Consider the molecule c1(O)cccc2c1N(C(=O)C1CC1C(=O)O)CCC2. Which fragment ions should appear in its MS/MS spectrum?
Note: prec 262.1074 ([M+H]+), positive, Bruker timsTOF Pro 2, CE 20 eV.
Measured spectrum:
strong (>30%): 113.0240 [C5H5O3+] 150.0924 [C9H12NO+]
medium (5-30%): 188.0715 [C11H10NO2+] 216.1030 [C13H14NO2+] 244.0974 [C14H14NO3+] 262.1086 [C14H16NO4+]
weak (<5%): 122.0606 [C7H8NO+] 160.0758 [C10H10NO+]
Collision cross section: 157.8
